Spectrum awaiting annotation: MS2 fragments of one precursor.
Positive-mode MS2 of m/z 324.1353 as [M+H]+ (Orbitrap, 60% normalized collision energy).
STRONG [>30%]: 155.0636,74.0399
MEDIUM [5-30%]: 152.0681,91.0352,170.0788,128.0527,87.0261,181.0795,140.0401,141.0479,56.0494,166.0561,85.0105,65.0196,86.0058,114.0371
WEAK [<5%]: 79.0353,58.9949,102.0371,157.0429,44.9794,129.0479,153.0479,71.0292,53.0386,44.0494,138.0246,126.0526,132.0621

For [M+H]+ the neutral molecule weighs 324.1353 - 1.0073 = 323.1280.
21 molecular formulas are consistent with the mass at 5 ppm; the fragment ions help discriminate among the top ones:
C13H20F3N3OS +0.3 ppm, 100%
C11H17N9OS +1.1 ppm, 80%
C16H19F2N3S +3.9 ppm, 85%
C9H22N7O2PS -4.0 ppm, 80%
m/z 152.0681: C6H9F3N+ (C13H20F3N3OS); unassigned (C16H19F2N3S).
C13H20F3N3OS accounts for the largest share of fragment intensity and is selected (+0.3 ppm, RDBE 4).
Explaining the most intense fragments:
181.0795 C9H13N2S+, loss of C4H8F3NO
170.0788 C6H11F3NO+, loss of C7H10N2S
166.0561 C8H10N2S+, loss of C5H11F3NO
155.0636 C7H11N2S+, loss of C6H10F3NO
152.0681 C6H9F3N+, loss of C7H12N2OS
141.0479 C6H9N2S+, loss of C7H12F3NO
140.0401 C6H8N2S+, loss of C7H13F3NO
91.0352 C4H5F2+, loss of C9H16FN3OS
56.0494 C3H6N+, loss of C10H15F3N2OS
What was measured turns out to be CCc1cnc(N2CCN(CC(C)(O)C(F)(F)F)CC2)s1, i.e. C13H20F3N3OS.
